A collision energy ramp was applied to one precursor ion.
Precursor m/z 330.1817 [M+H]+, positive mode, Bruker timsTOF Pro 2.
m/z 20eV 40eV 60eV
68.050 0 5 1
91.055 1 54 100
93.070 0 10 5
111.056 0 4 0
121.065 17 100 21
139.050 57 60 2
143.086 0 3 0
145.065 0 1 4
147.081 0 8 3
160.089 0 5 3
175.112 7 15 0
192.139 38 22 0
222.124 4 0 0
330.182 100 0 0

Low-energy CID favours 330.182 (C18H24N3O3+), whereas high-energy CID favours 91.055 (C7H7+).
- Suggest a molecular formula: C18H23N3O3
- Write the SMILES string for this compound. COc1ccccc1CC1CCCN1C(=O)CCc1nc(C)no1
